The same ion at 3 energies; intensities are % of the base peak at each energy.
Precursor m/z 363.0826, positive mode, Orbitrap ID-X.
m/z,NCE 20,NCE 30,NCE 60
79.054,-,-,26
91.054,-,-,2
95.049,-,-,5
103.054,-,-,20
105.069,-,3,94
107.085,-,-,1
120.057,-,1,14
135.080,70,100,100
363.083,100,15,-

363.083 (C17H19N2O3S2+) is most intense at low collision energy but is overtaken by 135.080 (C9H11O+) at high collision energy.
{"adduct": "[M+H]+", "formula": "C17H18N2O3S2", "smiles": "COc1ccc(CCNc2nc3c(S(C)(=O)=O)cccc3s2)cc1"}
